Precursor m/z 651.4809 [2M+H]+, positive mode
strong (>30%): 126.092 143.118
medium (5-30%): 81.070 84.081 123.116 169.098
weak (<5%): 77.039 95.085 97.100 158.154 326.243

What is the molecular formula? C17H31N3O3
Structure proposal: CC(=O)N1CCC(NC(=O)NCC2(C(C)CCO)CCC2)CC1
Instrument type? Bruker timsTOF Pro 2
Which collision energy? 60 eV
CCS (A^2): 245.3
